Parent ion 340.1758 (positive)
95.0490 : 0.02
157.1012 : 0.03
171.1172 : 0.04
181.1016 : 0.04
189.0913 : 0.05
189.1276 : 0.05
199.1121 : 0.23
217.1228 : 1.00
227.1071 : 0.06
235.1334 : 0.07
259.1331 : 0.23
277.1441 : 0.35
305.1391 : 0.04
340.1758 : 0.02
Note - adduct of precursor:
[M+NH4]+
Neutral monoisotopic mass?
322.1416
Formula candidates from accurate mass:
C13H18F4N4O (+0.9 ppm), C17H22O6 (+1.0 ppm), C15H22ClF3N2 (-1.2 ppm), C15H24F2O3S (+1.7 ppm); 19 CHNOPSFCl formulas within 5 ppm
Chemical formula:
C17H22O6
Identify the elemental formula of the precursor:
C17H26NO6+
What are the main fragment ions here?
277.1441 C16H21O4+, 259.1331 C16H19O3+, 235.1334 C14H19O3+, 227.1071 C15H15O2+, 217.1228 C14H17O2+, 199.1121 C14H15O+, 189.1276 C13H17O+, 189.0913 C12H13O2+
What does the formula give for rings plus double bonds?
7
Substance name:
Solstitialin A 13-acetate
Structure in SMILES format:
C=C1CCC2C(OC(=O)C2(O)COC(C)=O)C2C(=C)C(O)CC12
Instrument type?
Orbitrap ID-X
CE:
20% (normalized)
